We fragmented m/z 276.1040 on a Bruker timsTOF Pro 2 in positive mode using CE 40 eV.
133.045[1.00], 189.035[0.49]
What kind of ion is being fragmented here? [M+H]+. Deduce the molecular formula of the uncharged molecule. C15H14FNO3. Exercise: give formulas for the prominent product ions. 189.035 C11H6FO2+; 133.045 C9H6F+. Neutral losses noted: C4H9NO (morpholine) to 189.035. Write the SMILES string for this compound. O=C(c1ccc(-c2ccccc2F)o1)N1CCOCC1.
